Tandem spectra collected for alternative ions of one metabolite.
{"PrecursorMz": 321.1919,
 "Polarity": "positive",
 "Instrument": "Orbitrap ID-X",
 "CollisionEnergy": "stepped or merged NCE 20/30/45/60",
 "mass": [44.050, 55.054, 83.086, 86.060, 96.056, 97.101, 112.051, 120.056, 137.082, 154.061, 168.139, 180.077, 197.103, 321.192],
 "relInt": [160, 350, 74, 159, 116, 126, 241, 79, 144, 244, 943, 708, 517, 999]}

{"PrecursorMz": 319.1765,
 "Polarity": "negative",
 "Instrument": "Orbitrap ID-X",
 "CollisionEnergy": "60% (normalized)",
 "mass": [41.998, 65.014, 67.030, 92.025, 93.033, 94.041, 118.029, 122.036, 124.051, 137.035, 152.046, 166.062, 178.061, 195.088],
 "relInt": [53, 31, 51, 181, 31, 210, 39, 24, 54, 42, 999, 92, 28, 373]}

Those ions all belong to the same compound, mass 320.1846 from 321.1919 as [M+H]+; 320.1838 from 319.1765 as [M-H]-.
{"formula": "C16H24N4O3", "fragments": "from the [M-H]- precursor, 195.088 C8H11N4O2-, 166.062 C7H8N3O2-, 152.046 C6H6N3O2-, 94.041 C4H4N3-, 92.025 C4H2N3-", "smiles": "COC(=O)c1nccc(NCCNC(=O)CC2CCCCC2)n1"}
